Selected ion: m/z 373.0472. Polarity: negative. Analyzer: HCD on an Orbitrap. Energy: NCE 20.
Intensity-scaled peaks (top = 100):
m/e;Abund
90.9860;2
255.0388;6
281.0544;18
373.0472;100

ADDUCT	[M-H]-
NEUTRAL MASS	374.0548
CANDIDATE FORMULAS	C15H13F3N2O4S (-0.9 ppm), C11H12FN6O6P (+1.3 ppm), C17H11FN2O7 (-1.5 ppm), C20H10N2O6 (+1.6 ppm); 93 CHNOPSFCl formulas within 5 ppm
FORMULA	C15H13F3N2O4S
SMILES	O=C(c1cc2cccc(C(F)(F)F)c2[nH]c1=O)N1CCS(=O)(=O)CC1
NAME	4-[2-oxo-8-(trifluoromethyl)-1,2-dihydroquinoline-3-carbonyl]-1lambda6-thiomorpholine-1,1-dione
